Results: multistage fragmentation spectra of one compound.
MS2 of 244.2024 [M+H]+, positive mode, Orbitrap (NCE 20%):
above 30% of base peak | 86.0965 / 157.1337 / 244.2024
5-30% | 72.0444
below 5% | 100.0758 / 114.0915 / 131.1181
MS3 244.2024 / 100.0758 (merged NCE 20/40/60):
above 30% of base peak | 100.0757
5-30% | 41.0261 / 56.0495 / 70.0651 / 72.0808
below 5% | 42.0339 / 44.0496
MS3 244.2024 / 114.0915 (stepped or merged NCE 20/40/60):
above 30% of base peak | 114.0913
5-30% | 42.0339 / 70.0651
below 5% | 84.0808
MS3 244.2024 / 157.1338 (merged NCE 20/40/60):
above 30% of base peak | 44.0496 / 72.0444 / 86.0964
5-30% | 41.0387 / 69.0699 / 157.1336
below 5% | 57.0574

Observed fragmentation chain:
C12H26N3O2+, minus C7H16N2O gives C5H10NO+
C12H26N3O2+, minus C6H14N2O gives C6H12NO+
C12H26N3O2+, minus C4H9NO gives C8H17N2O+
Formula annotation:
C12H25N3O2
In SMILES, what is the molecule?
C1CN(CCNC(=O)C(N)C(C)CC)CCO1
